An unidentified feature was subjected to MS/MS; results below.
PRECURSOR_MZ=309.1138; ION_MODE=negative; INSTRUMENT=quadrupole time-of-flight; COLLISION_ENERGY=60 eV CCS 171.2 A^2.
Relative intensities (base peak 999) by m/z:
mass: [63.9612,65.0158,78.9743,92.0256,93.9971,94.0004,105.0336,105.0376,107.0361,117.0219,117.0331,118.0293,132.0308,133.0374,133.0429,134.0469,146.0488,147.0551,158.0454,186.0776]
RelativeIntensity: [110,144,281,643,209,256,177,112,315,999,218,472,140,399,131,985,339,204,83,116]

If [M-H]- is correct, the neutral compound is 309.1138 + 1.0073 = 310.1211 Da.
Got 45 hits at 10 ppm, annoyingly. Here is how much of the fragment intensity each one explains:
C12H18N6O2S -0.4 ppm, 96%
C10H20FN4O4P +1.5 ppm, 88%
C13H19N4O3P +5.2 ppm, 92%
C10H23N4O3PS -5.7 ppm, 89%
Fragment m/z 63.9612 (O2S-) is derivable from C12H18N6O2S only; C13H19N4O3P lacks the atoms for it.
The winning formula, C12H18N6O2S, shows a -0.4 ppm deviation and RDBE 7.
How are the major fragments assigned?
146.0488 C6H4N5-, loss of C6H13NO2S
134.0469 C5H4N5-, loss of C7H13NO2S
133.0374 C5H3N5-, loss of C7H14NO2S
132.0308 C5H2N5-, loss of C7H15NO2S
117.0219 C5HN4-, loss of C7H16N2O2S
93.9971 CH4NO2S-, loss of C11H13N5
78.9743 HNO2S-, loss of C12H16N5
Putative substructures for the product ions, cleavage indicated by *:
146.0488 *CNc1ncnc2[nH]ncc12
134.0469 *Nc1ncnc2[nH]ncc12
133.0374 *Nc1ncnc2[nH]ncc12
132.0308 *Nc1ncnc2[nH]ncc12
The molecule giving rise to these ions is CS(=O)(=O)N1CCC(CNc2ncnc3[nH]ncc23)CC1 (C12H18N6O2S).
